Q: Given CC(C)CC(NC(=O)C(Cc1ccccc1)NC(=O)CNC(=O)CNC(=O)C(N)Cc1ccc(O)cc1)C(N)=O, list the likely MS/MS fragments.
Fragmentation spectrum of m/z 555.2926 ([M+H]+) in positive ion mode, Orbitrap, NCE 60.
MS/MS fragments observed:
136.0754 (999), 120.0805 (825), 221.0923 (236), 86.0961 (184), 193.0971 (151), 148.0755 (148), 177.1023 (85), 91.0539 (68), 119.0488 (57), 115.0500 (33), 103.0539 (31), 132.0806 (30), 87.0550 (25), 204.1382 (23), 261.1600 (22), 147.0438 (21)
